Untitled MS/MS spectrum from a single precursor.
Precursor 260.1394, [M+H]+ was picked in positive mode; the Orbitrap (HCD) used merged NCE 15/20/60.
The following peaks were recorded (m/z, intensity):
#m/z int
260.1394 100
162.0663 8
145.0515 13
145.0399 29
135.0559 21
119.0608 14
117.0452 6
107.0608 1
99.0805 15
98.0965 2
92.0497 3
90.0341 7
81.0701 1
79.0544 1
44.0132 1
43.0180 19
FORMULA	C14H17N3O2
SMILES	CC1OCCC1(C)NC(=O)c1cccc2[nH]ncc12
